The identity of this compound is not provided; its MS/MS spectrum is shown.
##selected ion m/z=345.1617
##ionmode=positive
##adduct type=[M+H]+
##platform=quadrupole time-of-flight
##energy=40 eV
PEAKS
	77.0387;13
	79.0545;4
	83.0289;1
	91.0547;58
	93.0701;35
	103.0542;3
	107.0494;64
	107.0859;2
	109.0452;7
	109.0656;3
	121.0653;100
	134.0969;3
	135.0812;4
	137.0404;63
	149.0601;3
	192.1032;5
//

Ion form [M+H]+; neutral M computed as 345.1617 - 1.0073 = 344.1544.
Only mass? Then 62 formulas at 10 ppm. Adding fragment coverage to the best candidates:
C12H21FN8OS +0.3 ppm, 100%
C16H22F2N2O4 -1.0 ppm, 100%
C19H21FN2O3 +2.3 ppm, 100%
C14H22ClFN6O +4.8 ppm, 100%
C13H22FN6O2P +5.3 ppm, 100%
Although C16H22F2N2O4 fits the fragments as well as C19H21FN2O3 does, the formula is C19H21FN2O3 (+2.3 ppm, RDBE 10).
Candidate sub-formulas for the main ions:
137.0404 C8H6FO+, loss of C11H16N2O2
121.0653 C8H9O+, loss of C11H13FN2O2
109.0452 C7H6F+, loss of C12H16N2O3; fluorobenzyl
107.0494 C7H7O+, loss of C12H15FN2O2
93.0701 C7H9+, loss of C12H13FN2O3
91.0547 C7H7+, loss of C12H15FN2O3; benzyl/tropylium
77.0387 C6H5+, loss of C13H17FN2O3; phenyl
These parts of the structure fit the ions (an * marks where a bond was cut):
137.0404 *C(=O)c1cc(C)ccc1F
121.0653 *COc1cccc(C*)c1
109.0452 *c1cc(C)ccc1F
77.0387 *c1cccc(*)c1
So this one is N-({3-[(ethylcarbamoyl)methoxy]phenyl}methyl)-2-fluoro-5-methylbenzamide, C19H21FN2O3, with SMILES c1ccc(CNC(=O)c2cc(C)ccc2F)cc1OCC(=O)NCC.
